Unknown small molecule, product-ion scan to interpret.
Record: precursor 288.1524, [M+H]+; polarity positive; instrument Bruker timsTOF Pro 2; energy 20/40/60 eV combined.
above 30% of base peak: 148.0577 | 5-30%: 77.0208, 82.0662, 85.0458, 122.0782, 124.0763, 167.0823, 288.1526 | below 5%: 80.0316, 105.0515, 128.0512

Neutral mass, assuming [M+H]+: 288.1524 - 1.0073 = 287.1451 Da.
There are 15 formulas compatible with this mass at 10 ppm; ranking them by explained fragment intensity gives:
C13H19F2N3O2 +2.1 ppm, 100%
C8H22FN5O3S +8.3 ppm, 87%
C13H22FN3OS -5.7 ppm, 72%
C16H18FN3O +6.0 ppm, 72%
m/z 80.0316: C2H4F2N+ (C13H19F2N3O2); unassigned (C8H22FN5O3S).
Since C13H19F2N3O2 explains more fragment intensity than any rival, it was chosen (+2.1 ppm, RDBE 5).
How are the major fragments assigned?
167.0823 C8H11N2O2+, loss of C5H9F2N
148.0577 C6H8F2NO+, loss of C7H12N2O
122.0782 C5H10F2N+, loss of C8H10N2O2
85.0458 C5H6F+, loss of C8H14FN3O2
82.0662 C5H8N+, loss of C8H12F2N2O2
80.0316 C2H4F2N+, loss of C11H16N2O2
77.0208 C3H3F2+, loss of C10H17N3O2
This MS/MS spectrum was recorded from Cc1noc(C)c1CCNC(=O)N1CCCC1C(F)F, which has the formula C13H19F2N3O2.
